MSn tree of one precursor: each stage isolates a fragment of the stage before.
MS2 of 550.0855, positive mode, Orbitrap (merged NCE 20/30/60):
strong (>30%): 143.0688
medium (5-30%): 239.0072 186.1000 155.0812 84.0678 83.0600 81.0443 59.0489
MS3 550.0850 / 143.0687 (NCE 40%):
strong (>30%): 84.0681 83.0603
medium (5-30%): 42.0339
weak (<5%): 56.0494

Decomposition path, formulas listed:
C21H23ClF2N3O8S+, minus C16H14ClF2O6S gives C5H9N3O2+
Question: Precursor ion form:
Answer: [M+H]+
Question: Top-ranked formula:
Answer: C21H22ClF2N3O8S
Question: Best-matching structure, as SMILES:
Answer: COCCOC(=O)N1CCN(S(=O)(=O)c2cc(F)c(Oc3ccc(Cl)cc3)c(F)c2)C(C(=O)NO)C1
